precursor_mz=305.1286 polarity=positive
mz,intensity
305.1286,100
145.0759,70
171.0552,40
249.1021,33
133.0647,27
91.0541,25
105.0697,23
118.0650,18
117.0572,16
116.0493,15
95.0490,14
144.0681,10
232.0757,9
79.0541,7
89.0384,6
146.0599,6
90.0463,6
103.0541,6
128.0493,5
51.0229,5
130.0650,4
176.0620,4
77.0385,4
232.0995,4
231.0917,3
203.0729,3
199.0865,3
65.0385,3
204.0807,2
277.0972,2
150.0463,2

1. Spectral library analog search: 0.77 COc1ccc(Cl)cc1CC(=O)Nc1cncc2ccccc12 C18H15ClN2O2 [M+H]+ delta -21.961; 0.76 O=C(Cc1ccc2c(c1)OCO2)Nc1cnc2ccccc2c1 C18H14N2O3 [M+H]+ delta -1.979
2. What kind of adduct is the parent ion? [M+H]+
3. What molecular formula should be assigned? C19H16N2O2
4. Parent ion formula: C19H17N2O2+
5. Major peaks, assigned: 249.1021 C16H13N2O+, 171.0552 C10H7N2O+, 145.0759 C9H9N2+, 133.0647 C9H9O+, 91.0541 C7H7+
6. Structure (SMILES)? O=C(Nc1cnc2ccccc2c1)C1CCOc2ccccc21
7. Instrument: Orbitrap ID-X, MSn scans merged into one pseudo-MS2
8. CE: stepped or merged NCE 15/20/40/45/60
